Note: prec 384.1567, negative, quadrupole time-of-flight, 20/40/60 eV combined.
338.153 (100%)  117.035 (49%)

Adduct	[M+HCOO]-
Formula	C19H21N3O3
Smiles	Cn1nccc1C1OCCCC1CNC(=O)c1coc2ccccc12
Name	rac-N-{[(2R,3S)-2-(1-methyl-1H-pyrazol-5-yl)oxan-3-yl]methyl}-1-benzofuran-3-carboxamide
